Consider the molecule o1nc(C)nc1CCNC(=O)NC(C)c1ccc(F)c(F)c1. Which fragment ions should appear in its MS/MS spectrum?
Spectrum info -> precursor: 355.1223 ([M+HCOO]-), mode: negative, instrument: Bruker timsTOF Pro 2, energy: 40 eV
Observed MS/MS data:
97.0389:32[C4H5N2O-] 113.0224:25[C6H3F2-] 167.0183:43 182.0426:100[C9H6F2NO-] 211.0671:7
CCS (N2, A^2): 185.7
